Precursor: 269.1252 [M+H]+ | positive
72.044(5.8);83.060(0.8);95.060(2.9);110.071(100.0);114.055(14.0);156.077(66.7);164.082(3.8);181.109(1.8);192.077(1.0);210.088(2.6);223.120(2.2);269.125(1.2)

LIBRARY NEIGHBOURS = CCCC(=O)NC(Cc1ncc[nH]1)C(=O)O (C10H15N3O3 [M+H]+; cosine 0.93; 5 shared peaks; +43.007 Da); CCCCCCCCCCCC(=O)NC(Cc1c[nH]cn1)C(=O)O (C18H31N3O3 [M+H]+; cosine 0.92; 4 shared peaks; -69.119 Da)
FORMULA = C11H16N4O4
CLASS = Hybrid peptides
GROUPS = carboxylic acid; amide; imidazole
NAME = Acetylcarnosine
SMILES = CC(=O)NCCC(=O)NC(Cc1cnc[nH]1)C(=O)O
INSTRUMENT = Orbitrap ID-X
COLLISION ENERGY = 30% (normalized)
